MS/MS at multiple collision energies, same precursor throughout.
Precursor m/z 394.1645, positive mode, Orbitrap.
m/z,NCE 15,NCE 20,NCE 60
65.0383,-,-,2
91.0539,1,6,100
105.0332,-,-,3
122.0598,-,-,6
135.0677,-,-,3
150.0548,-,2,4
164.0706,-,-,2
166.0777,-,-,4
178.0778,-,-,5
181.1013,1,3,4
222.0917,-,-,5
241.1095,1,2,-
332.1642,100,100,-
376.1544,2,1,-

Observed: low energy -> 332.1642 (C22H22NO2+) base peak; high energy -> 91.0539 (C7H7+) base peak.
1. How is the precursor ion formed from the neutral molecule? [M+H]+
2. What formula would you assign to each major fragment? 332.1642 C22H22NO2+; 91.0539 C7H7+
3. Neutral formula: C23H23NO5
4. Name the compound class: Organic acids and derivatives > Carboxylic acids and derivatives > Amino acids, peptides, and analogues
5. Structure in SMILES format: NC(C(=O)O)C(O)c1ccc(OCc2ccccc2)c(OCc2ccccc2)c1
